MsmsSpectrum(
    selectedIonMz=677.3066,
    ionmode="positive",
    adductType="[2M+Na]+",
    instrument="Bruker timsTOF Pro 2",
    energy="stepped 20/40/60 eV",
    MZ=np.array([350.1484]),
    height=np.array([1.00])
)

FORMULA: C18H21N3O3
FRAGMENTS: 350.1484 C18H21N3NaO3+
